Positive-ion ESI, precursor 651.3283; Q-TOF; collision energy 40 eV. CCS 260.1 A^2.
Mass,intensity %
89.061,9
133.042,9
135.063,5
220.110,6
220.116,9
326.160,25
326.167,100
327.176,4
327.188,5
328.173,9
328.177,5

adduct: [2M+H]+
formula: C19H20FN3O
groups: amide; nitrile; benzene ring; piperidine; aryl fluoride
smiles: Cn1cc(C#N)cc1C(=O)N1CCC(Cc2ccc(F)cc2)CC1
